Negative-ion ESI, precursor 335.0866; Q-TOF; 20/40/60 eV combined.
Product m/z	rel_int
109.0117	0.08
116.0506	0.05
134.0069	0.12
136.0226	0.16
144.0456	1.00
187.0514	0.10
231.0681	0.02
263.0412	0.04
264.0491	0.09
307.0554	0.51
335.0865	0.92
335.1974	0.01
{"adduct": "[M-H]-", "neutral_losses": "C2H4 (ethylene) to 307.0554", "formula": "C19H16N2O2S", "smiles": "O=C(NC1CCSc2ccccc21)c1cc2ccccc2c(=O)[nH]1", "name": "N-(3,4-dihydro-2H-1-benzothiopyran-4-yl)-1-oxo-1,2-dihydroisoquinoline-3-carboxamide"}
